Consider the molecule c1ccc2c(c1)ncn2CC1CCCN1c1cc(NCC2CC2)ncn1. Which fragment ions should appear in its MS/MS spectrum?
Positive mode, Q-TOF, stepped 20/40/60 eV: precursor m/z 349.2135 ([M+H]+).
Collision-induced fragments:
weak (<5%): 149.081,189.114 | medium (5-30%): 150.103,161.095,177.114,190.122,203.130,349.214 | strong (>30%): 231.161
